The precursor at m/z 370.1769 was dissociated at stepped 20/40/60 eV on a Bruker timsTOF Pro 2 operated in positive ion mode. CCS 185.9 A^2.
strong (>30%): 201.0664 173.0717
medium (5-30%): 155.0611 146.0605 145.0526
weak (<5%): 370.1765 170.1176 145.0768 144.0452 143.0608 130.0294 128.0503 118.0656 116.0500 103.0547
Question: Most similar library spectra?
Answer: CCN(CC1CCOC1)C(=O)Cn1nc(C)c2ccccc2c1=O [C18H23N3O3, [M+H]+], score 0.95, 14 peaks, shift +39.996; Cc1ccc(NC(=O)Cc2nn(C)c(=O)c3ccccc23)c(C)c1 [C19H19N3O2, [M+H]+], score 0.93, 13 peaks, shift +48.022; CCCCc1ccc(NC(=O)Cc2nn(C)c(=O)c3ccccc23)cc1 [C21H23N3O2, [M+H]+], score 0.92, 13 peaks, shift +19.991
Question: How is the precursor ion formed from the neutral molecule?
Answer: [M+H]+
Question: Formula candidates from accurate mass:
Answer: C20H23N3O4 (+2.1 ppm), C12H24F5N3O4 (+2.5 ppm), C17H33ClFNS2 (-8.3 ppm); 66 CHNOPSFCl formulas within 10 ppm
Question: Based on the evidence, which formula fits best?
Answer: C20H23N3O4
Question: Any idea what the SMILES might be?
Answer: Cc1nn(CC(=O)N2C(C(=O)O)CC3CCCCC32)c(=O)c2ccccc12
